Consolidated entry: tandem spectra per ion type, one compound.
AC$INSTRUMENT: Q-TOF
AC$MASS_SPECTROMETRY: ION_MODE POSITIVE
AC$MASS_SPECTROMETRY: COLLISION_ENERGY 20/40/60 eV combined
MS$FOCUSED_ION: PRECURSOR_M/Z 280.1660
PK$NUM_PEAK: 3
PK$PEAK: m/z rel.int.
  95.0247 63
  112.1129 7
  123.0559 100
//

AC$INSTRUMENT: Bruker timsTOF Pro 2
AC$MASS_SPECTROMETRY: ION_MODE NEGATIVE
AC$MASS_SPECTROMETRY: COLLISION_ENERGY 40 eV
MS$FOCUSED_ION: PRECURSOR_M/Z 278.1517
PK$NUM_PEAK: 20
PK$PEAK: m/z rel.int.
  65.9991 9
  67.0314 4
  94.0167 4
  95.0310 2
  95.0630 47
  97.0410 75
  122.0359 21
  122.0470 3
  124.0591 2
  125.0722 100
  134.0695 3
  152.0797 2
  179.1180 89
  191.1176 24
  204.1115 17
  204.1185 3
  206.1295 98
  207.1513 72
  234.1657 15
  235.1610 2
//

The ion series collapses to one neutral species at 279.1587 from 280.1660 as [M+H]+; 279.1590 from 278.1517 as [M-H]-.
{"formula": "C14H21N3O3", "fragments": "from the [M-H]- precursor, 206.1295 C11H16N3O-; 191.1176 C11H15N2O-; 125.0722 C6H9N2O-; 97.0410 C4H5N2O-; 95.0630 C5H7N2-", "smiles": "O=C(c1cnn(CC)c1)N(CC(=O)O)C1CCCCC1", "name": "2-[N-cyclohexyl-1-(1-ethyl-1H-pyrazol-4-yl)formamido]acetic acid"}
